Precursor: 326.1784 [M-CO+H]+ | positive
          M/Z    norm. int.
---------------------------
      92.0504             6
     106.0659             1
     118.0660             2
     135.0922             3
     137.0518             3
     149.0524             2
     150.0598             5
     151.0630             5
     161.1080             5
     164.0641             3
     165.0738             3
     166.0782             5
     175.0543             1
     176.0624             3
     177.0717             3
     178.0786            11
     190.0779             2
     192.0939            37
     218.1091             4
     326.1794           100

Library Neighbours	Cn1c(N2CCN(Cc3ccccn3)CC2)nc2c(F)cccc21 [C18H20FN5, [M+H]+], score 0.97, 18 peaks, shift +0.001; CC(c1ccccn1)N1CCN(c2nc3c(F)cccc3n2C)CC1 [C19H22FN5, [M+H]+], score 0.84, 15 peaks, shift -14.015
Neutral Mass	353.1652
Candidate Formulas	C19H20FN5O (+2.4 ppm), C18H25ClFN3O (-2.8 ppm), C14H20F5N5 (+6.1 ppm); 44 CHNOPSFCl formulas within 10 ppm
Formula	C19H20FN5O
Rdbe	12
Smiles	Cn1cnc2cc(C(=O)N3CCCN(c4ncccc4F)CC3)ccc21
Instrument	Bruker timsTOF Pro 2
Collision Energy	20/40/60 eV combined
Ccs	170.2
